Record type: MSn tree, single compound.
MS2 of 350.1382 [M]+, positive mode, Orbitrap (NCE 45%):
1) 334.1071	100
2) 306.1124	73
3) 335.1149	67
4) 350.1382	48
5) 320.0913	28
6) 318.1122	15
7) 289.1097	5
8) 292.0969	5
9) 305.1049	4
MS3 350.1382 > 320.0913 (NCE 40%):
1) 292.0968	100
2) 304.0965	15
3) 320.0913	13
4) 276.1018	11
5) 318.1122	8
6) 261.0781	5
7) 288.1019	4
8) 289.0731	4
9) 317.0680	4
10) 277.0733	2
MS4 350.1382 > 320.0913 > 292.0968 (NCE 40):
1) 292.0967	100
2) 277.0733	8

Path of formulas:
C21H20NO4+ -(C2H6)-> C19H14NO4+ -(CO)-> C18H14NO3+
1. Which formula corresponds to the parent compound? C21H20NO4+
2. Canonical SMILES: COc1ccc2c(C)c3[n+](cc2c1OC)CCc1cc2c(cc1-3)OCO2
3. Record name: 13-Methylberberine
